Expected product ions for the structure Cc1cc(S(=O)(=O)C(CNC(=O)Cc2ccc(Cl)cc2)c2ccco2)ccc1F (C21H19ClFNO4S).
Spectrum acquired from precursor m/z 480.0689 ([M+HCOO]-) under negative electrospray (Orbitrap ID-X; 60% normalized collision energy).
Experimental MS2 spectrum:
41.9980 31 CNO-
44.9977 21
109.0452 18 C7H6F-
125.0156 13
173.0069 100
